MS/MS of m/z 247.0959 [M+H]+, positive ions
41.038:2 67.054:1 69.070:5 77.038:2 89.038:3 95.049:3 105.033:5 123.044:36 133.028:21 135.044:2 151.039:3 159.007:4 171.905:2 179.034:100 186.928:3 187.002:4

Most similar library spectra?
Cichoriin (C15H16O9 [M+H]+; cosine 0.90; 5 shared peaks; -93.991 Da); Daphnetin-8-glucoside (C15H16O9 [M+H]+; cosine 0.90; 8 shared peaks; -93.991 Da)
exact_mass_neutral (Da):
246.0892
Formula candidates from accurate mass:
C12H16F2OS (-1.5 ppm), C14H14O4 (-2.4 ppm), C9H14F4O3 (+2.9 ppm), C15H15FS (+3.1 ppm), C7H11FN6O3 (+3.9 ppm); 9 CHNOPSFCl formulas within 5 ppm
Proposed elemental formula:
C14H14O4
Proposed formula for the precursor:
C14H15O4+
NP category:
Shikimates and Phenylpropanoids; Coumarins
Structural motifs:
phenol; benzene ring; prenyl
Best-matching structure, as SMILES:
c1c(O)c(OCC=C(C)C)cc2oc(=O)ccc12
Compound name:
Prenyletin
Source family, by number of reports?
Asteraceae
Instrument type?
Orbitrap ID-X
Which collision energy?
stepped or merged NCE 15/20/60
